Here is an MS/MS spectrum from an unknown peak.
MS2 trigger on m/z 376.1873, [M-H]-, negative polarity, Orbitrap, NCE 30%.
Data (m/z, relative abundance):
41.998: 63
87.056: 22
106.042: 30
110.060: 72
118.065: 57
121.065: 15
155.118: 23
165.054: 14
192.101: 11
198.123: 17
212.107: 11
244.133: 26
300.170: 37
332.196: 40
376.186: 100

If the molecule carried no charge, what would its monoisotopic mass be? 377.1951
Give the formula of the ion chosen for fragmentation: C19H26N3O5-
For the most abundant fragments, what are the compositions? 332.196 C18H26N3O3-, 300.170 C17H22N3O2-, 118.065 C8H8N-, 110.060 C6H8NO-, 41.998 CNO-
Label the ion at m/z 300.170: C17H22N3O2-
Neutral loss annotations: CO2 (carbon dioxide) to 332.196
Any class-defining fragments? 41.998 = cyanate
Molecular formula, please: C19H27N3O5
Sum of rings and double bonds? 8
What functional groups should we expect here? carboxylic acid, amide, methoxy, urea, benzene ring, piperidine
Report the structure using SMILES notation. COc1cc(C(=O)O)ccc1CCNC(=O)C1CCN(C(=O)N(C)C)CC1
